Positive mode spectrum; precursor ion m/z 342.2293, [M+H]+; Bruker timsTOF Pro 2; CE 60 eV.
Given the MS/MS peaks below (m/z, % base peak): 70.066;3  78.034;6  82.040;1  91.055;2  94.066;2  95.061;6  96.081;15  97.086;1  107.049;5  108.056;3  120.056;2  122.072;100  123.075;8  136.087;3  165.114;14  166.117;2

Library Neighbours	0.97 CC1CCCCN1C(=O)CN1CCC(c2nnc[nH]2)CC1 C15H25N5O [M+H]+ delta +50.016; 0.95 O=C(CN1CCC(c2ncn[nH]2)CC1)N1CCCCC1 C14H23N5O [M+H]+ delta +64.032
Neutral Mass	341.2216
Formula	C19H27N5O
Fragments	165.114 C8H13N4+, 122.072 C6H8N3+, 96.081 C6H10N+, 95.061 C5H7N2+, 78.034 C5H4N+
Groups	amide; tertiary amine; benzene ring; piperidine
Smiles	CC(C)N(Cc1ccccc1)C(=O)CN1CCC(c2nnc[nH]2)CC1
Name	N-benzyl-N-(propan-2-yl)-2-[4-(4H-1,2,4-triazol-3-yl)piperidin-1-yl]acetamide
